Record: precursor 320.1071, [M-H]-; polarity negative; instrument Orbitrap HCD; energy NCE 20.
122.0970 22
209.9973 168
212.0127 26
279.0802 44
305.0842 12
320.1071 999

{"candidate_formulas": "C13H21FNO5P (+0.7 ppm), C15H19N3O3S (-1.0 ppm), C10H22F2NO6P (-2.8 ppm), C23H15NO (-3.1 ppm); 28 CHNOPSFCl formulas within 5 ppm", "formula": "C15H19N3O3S", "fragments": "279.0802 C13H15N2O3S-; 209.9973 C7H4N3O3S-", "smiles": "Cc1noc2ncc(S(=O)(=O)NCCC3=CCCCC3)cc12"}
